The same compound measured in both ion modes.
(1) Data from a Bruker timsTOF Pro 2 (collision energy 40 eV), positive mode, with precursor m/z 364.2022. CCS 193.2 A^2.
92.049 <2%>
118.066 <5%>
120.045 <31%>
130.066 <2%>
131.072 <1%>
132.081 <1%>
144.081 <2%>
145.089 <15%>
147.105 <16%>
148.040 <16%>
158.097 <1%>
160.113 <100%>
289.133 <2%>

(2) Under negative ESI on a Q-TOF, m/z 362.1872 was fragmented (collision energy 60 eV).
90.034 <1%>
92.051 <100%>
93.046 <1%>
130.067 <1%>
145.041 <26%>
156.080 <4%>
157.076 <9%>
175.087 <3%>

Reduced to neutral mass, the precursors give 363.1949 from 364.2022 as [M+H]+, 363.1945 from 362.1872 as [M-H]-.
FORMULA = C22H25N3O2
FRAGMENTS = from the [M-H]- precursor, 157.076 C10H9N2-; 145.041 C8H5N2O-; 92.051 C6H6N-
SMILES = C1(NC(=O)c2ccccc2NC(=O)CNc2cccc3c2CCCC3)CC1
